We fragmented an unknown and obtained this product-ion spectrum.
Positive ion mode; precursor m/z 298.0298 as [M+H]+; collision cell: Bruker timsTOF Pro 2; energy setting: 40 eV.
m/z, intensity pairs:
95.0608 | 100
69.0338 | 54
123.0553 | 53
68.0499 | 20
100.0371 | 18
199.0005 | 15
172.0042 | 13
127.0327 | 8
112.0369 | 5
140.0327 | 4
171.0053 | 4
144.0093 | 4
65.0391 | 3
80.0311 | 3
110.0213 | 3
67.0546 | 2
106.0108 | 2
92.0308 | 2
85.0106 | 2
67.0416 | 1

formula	C9H10F3N3OS2
smiles	O=C(CSc1nnc(C2CC2)s1)NCC(F)(F)F
